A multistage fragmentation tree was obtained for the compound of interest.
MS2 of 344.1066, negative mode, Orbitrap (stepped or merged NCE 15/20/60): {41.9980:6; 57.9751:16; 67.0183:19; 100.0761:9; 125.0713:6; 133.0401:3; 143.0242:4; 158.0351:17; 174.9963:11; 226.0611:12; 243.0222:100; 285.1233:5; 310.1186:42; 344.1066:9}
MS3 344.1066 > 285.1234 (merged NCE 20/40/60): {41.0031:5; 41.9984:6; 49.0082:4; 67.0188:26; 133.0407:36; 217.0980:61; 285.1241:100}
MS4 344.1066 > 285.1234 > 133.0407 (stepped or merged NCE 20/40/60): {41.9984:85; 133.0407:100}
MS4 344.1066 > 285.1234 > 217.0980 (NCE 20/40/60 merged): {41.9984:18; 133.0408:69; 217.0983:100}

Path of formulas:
C17H18N3O3S- -(CHNS)-> C16H17N2O3- -(C9H12O2)-> C7H5N2O-
adduct	[M-H]-
formula	C17H19N3O3S
smiles	CCCCC(=O)NC(=S)Nc1cccc(NC(=O)c2ccco2)c1
